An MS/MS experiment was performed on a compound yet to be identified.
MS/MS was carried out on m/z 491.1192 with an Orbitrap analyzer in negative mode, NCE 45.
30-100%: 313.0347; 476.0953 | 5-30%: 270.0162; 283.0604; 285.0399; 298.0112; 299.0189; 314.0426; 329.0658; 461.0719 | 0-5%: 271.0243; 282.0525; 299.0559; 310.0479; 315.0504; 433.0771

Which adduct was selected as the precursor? [M-H]-
Suggest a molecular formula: C23H24O12
What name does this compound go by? 3-(beta-D-Glucopyranosyloxy)-1,7-dihydroxy-2,8-dimethoxy-6-methyl-9,10-anthracenedione
Candidate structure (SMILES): COc1c(OC2OC(CO)C(O)C(O)C2O)cc2c(c1O)C(=O)c1c(cc(C)c(O)c1OC)C2=O
Which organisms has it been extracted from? Senna obtusifolia, Senna tora
